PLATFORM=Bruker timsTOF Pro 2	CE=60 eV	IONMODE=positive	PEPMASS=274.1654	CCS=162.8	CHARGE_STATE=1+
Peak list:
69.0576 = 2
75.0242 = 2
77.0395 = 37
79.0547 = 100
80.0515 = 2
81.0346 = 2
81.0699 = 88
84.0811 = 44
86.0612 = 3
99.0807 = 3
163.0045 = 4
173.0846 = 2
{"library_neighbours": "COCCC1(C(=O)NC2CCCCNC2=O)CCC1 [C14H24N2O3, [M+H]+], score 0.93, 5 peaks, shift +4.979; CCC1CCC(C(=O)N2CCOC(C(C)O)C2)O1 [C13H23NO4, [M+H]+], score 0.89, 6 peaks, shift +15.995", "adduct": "[M+H]+", "formula": "C13H23NO5", "fragments": "84.0811 C5H10N+; 81.0699 C6H9+; 79.0547 C6H7+; 77.0395 C6H5+", "smiles": "CC(OCC1CCCCO1)C(=O)NC(C)(C)C(=O)O"}
